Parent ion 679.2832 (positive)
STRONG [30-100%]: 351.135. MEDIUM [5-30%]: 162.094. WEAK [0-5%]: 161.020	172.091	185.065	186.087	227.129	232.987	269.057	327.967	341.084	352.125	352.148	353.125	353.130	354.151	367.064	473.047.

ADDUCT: [2M+Na]+
FORMULA: C15H24N2O4S
PRECURSOR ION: C30H48N4NaO8S2+
FRAGMENTS: 269.057 C9H14N2NaO4S+
SMILES: CCc1ccc(C2CCCN2S(=O)(=O)N2CCOCC2C)o1
NAME: 4-{[2-(5-ethylfuran-2-yl)pyrrolidin-1-yl]sulfonyl}-3-methylmorpholine
INSTRUMENT: Bruker timsTOF Pro 2
COLLISION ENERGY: 60 eV
CCS: 247.8
